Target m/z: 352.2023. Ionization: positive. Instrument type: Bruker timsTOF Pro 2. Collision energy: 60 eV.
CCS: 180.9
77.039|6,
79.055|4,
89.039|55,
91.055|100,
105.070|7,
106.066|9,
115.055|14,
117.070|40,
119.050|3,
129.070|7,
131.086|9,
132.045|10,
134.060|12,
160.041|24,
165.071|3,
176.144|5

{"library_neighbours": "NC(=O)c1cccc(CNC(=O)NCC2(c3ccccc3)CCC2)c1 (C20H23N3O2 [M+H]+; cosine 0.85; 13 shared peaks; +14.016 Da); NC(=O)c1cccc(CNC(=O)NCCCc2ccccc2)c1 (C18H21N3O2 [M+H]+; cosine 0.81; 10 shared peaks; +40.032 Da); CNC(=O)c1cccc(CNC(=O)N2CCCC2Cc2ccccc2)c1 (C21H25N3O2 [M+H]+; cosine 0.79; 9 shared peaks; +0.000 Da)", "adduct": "[M+H]+", "neutral_mass": "351.1947", "formula": "C21H25N3O2", "fragments": "160.041 C9H6NO2+; 117.070 C9H9+; 115.055 C9H7+; 91.055 C7H7+; 89.039 C7H5+", "name": "3-benzyl-N-[(3-carbamoylphenyl)methyl]piperidine-1-carboxamide", "smiles": "NC(=O)c1cccc(CNC(=O)N2CCCC(Cc3ccccc3)C2)c1"}
